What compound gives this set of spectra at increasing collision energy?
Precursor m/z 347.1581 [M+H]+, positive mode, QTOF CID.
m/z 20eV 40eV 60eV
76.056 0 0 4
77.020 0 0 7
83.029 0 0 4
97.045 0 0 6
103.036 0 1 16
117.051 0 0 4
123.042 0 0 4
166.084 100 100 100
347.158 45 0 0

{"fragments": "166.084 C7H11F3N+, 103.036 C5H5F2+", "formula": "C16H21F3N2O3", "smiles": "FC(F)(F)C1CCCN(CC(=O)Nc2cc(OC)cc(OC)c2)C1", "name": "N-(3,5-dimethoxyphenyl)-2-[3-(trifluoromethyl)piperidin-1-yl]acetamide"}
